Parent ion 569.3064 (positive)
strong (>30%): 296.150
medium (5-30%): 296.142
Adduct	[2M+Na]+
Formula	C14H19N5O
Instrument	Bruker timsTOF Pro 2
Collision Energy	40 eV
Ccs	241.5
